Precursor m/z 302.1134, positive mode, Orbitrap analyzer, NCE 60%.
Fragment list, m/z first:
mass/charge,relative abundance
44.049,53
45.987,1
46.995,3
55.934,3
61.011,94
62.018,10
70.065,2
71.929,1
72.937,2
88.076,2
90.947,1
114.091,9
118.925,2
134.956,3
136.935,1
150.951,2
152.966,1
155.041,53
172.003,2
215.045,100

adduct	[M+H]+
neutral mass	301.1060
precursor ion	C13H18F2N3OS+
fragments	215.045 C9H9F2N2S+, 114.091 C6H12NO+, 44.049 C2H6N+
neutral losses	C4H9NO (morpholine) to 215.045
formula	C13H17F2N3OS
rdbe	6
groups	tertiary amine, aniline nitrogen, benzene ring, morpholine, aryl fluoride
smiles	Fc1cc(F)cc(NC(=S)NCCN2CCOCC2)c1
